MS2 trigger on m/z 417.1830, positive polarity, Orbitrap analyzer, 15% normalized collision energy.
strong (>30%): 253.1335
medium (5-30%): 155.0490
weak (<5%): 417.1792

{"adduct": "[M+H]+", "neutral_mass": "416.1761", "candidate_formulas": "C19H26F2N2O6 (-0.4 ppm), C23H21FN6O (-0.9 ppm), C13H27F3N8S2 (+1.2 ppm), C15H23ClF2N10 (-1.6 ppm), C17H26ClF5N4 (-2.1 ppm); 71 CHNOPSFCl formulas within 5 ppm", "formula": "C23H21FN6O", "precursor_ion": "C23H22FN6O+", "fragments": "253.1335 C16H17N2O+, 155.0490 C11H7O+", "smiles": "O=C(c1cccc2ccccc12)N1CCN(Cc2nnnn2-c2cccc(F)c2)CC1"}
